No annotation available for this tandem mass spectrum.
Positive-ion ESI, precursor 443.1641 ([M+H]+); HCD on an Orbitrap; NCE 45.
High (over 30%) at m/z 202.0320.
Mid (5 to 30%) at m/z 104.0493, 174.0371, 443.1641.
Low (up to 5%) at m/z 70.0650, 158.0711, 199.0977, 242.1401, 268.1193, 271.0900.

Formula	C24H22N6OS
Smiles	c1(-c2ccccc2)nc(C)c(C(=O)N2CCN(c3ccc(-c4ccncc4)nn3)CC2)s1
